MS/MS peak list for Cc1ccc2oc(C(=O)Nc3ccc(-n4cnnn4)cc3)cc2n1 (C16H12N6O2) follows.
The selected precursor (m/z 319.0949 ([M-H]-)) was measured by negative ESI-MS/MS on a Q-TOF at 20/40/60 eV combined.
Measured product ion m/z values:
mz,intensity,formula
319.095,9,C16H11N6O2-
291.090,81,
264.077,10,
158.036,100,
132.046,62,C8H6NO-
131.049,10,
131.025,10,C7H3N2O-
130.041,4,C7H4N3-
115.030,3,C7H3N2-
CCS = 180.7
